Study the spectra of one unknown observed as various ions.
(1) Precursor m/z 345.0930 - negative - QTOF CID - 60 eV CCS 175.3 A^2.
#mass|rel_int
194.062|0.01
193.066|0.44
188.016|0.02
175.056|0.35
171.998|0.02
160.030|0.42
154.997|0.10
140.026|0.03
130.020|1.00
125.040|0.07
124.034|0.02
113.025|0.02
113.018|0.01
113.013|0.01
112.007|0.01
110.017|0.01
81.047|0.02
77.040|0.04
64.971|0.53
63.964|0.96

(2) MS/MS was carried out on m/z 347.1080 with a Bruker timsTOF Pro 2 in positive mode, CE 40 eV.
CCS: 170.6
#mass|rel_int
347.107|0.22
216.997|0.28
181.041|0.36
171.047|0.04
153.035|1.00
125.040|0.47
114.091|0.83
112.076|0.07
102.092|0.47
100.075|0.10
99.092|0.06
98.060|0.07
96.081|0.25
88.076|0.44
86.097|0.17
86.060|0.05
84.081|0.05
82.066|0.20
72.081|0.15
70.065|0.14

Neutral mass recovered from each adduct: 346.1003 from 345.0930 as [M-H]-; 346.1007 from 347.1080 as [M+H]+.
- Provide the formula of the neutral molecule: C14H19FN2O5S
- Assign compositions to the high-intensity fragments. from the [M+H]+ precursor, 153.035 C8H6FO2+; 125.040 C7H6FO+; 114.091 C6H12NO+; 102.092 C5H12NO+; 88.076 C4H10NO+
- Proposed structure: S(=O)(=O)(NCC1CN(C)CCO1)c1cc(C(=O)O)cc(F)c1C
